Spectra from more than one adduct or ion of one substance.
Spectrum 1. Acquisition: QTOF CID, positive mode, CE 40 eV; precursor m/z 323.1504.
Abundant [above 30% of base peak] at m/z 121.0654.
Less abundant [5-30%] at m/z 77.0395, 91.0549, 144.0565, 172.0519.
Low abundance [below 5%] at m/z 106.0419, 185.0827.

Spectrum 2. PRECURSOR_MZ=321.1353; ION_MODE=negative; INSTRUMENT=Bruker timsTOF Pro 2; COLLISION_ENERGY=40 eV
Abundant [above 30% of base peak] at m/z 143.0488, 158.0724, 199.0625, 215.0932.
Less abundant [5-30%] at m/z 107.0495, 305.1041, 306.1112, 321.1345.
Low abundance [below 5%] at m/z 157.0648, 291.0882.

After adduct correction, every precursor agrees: 322.1431 from 323.1504 as [M+H]+, 322.1426 from 321.1353 as [M-H]-.
Formula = C18H18N4O2
Fragments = from the [M+H]+ precursor, 172.0519 C9H6N3O+, 144.0565 C8H6N3+, 121.0654 C8H9O+, 91.0549 C7H7+, 77.0395 C6H5+
Smiles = COc1cccc(CN(C)C(=O)c2ccc(-c3ncn[nH]3)cc2)c1
Name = N-[(3-methoxyphenyl)methyl]-N-methyl-4-(1H-1,2,4-triazol-5-yl)benzamide
